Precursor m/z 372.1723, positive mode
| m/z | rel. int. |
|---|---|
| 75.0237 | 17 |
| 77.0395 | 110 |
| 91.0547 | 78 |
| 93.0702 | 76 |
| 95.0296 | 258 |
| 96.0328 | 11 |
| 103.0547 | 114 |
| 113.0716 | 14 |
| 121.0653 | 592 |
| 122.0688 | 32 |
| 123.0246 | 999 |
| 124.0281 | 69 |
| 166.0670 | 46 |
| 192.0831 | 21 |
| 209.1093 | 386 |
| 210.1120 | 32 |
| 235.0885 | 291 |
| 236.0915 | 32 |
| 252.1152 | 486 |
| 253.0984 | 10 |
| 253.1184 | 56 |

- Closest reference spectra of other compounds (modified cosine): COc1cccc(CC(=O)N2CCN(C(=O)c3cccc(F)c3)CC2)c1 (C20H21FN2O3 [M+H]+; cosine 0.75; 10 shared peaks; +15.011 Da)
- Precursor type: [M+H]+
- Possible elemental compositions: C20H22FN3O3 (+1.4 ppm), C17H26ClF4NO (+3.0 ppm), C14H27ClFN3O5 (+7.3 ppm); 72 CHNOPSFCl formulas within 10 ppm
- what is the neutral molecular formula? C20H22FN3O3
- Substructures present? amide; phenol; urea; benzene ring; piperazine; aryl fluoride
- Report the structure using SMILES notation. CC(NC(=O)N1CCN(C(=O)c2cccc(F)c2)CC1)c1cccc(O)c1
- Instrument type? Bruker timsTOF Pro 2
- Collision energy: 20/40/60 eV combined
- Collision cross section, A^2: 178.2
